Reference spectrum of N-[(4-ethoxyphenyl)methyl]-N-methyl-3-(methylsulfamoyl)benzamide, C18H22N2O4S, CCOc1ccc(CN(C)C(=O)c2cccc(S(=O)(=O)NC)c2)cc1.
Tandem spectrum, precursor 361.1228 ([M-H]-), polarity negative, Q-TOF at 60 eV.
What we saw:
peak_mz: 63.962 y: 0.14 ann: O2S-; peak_mz: 64.972 y: 0.16 ann: HO2S-; peak_mz: 92.991 y: 0.08; peak_mz: 93.999 y: 0.40 ann: CH4NO2S-; peak_mz: 105.059 y: 0.16 ann: C7H7N-; peak_mz: 118.030 y: 1.00; peak_mz: 132.046 y: 0.07 ann: C8H6NO-; peak_mz: 134.061 y: 0.88 ann: C8H8NO-; peak_mz: 146.024 y: 0.30; peak_mz: 169.020 y: 0.39 ann: C7H7NO2S-; peak_mz: 198.020 y: 0.06; peak_mz: 223.065 y: 0.37
Collision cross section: 187.4
